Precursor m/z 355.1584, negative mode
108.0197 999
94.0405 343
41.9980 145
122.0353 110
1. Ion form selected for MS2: [M-H]-
2. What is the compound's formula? C16H22F2N4O3
3. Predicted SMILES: C1CC(F)(F)CCC1C(=O)Nc1ccn(CC(=O)N2CCOCC2)n1
4. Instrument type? Orbitrap ID-X
5. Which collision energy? 60% (normalized)
